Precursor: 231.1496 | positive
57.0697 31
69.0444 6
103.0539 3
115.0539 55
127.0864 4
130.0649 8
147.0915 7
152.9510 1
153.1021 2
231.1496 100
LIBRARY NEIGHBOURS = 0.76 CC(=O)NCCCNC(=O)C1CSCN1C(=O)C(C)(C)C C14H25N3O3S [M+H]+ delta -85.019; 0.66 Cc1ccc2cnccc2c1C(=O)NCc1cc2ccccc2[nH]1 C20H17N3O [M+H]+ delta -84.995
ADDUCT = [M+H]+
CANDIDATE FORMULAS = C14H18N2O (+1.8 ppm), C11H19FN2O2 (-3.2 ppm)
FORMULA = C14H18N2O
FRAGMENTS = 130.0649 C9H8N+, 115.0539 C9H7+, 57.0697 C4H9+
RDBE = 7
SMILES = C1=NN(C(=O)C(C)(C)C)C(c2ccccc2)C1
INSTRUMENT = Orbitrap ID-X
COLLISION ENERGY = NCE 20
